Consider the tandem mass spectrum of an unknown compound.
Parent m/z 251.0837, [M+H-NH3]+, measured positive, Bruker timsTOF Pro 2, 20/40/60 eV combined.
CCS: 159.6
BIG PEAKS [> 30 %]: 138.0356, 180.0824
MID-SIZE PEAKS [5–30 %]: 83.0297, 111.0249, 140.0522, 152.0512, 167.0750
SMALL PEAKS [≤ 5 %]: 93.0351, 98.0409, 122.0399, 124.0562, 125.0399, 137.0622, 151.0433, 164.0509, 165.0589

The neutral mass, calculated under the [M+H-NH3]+ assumption, is 251.0837 + 16.0193 = 267.1030 Da.
19 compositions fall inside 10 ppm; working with C12H14FN3O3 (+3.9 ppm; RDBE 7).
Assign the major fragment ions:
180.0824 C10H11FNO+, loss of C2HNO2
167.0750 C9H10FNO+, loss of C3H2NO2
165.0589 C9H8FNO+, loss of C3H4NO2
164.0509 C9H7FNO+, loss of C3H5NO2
152.0512 C8H7FNO+, loss of C4H5NO2
140.0522 C7H7FNO+, loss of C5H5NO2
138.0356 C7H5FNO+, loss of C5H7NO2
111.0249 C6H4FO+, loss of C6H8N2O2
83.0297 C5H4F+, loss of C7H8N2O3
Possible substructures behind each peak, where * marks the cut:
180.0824 *CN1CC(C)Oc2c(F)cccc21
167.0750 *N1CC(C)Oc2c(F)cccc21
165.0589 *N1CC(C)Oc2c(F)cccc21
164.0509 *N1CC(C)Oc2c(F)cccc21
Answer: [2-(8-fluoro-2-methyl-3,4-dihydro-2H-1,4-benzoxazin-4-yl)acetyl]urea; C12H14FN3O3; CC1CN(CC(=O)NC(N)=O)c2cccc(F)c2O1
Because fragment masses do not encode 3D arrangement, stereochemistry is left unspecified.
